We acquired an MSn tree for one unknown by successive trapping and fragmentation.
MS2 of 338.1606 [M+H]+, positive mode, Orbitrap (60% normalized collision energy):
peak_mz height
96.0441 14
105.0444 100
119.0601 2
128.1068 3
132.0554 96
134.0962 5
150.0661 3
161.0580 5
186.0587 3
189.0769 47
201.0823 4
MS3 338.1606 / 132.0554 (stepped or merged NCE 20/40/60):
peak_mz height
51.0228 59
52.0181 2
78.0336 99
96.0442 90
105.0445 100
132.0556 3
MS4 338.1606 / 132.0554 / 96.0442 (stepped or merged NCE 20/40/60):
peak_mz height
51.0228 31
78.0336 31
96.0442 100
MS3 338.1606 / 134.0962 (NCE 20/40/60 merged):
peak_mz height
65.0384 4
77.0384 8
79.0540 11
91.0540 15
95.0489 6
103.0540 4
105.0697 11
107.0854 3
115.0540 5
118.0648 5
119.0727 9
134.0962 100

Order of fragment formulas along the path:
C18H20N5O2+, minus C9H8N4O2 gives C9H12N+
{"formula": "C18H19N5O2", "smiles": "Cc1cccc(NC(=O)Cn2nc(-c3ccccn3)n(C)c2=O)c1C"}
